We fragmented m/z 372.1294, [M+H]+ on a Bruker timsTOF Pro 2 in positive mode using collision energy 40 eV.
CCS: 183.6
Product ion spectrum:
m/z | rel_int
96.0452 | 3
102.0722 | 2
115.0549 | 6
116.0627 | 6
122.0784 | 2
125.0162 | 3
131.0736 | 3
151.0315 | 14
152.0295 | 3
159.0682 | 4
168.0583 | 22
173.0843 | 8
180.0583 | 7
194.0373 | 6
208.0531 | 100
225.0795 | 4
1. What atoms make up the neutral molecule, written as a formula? C17H20ClF2N3O2
2. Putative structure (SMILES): CN1C(=O)CC(NC(=O)NCCC2CC2(F)F)C1c1ccc(Cl)cc1
